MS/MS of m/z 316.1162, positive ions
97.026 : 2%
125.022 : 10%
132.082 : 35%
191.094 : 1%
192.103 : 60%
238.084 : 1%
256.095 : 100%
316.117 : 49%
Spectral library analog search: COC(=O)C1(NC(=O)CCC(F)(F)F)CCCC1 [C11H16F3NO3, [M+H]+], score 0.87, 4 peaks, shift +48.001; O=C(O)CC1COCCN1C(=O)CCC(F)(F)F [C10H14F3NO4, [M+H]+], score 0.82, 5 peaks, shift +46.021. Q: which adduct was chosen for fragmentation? [M+H]+. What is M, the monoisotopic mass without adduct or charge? 315.1082. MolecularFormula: C15H16F3NO3. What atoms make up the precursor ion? C15H17F3NO3+. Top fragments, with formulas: 256.095 C13H13F3NO+, 125.022 C4H4F3O+. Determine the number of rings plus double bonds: 7. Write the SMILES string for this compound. C(=O)(CCC(F)(F)F)N1CCC(C(=O)OC)c2ccccc21. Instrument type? Bruker timsTOF Pro 2. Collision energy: 20 eV. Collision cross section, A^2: 162.1.
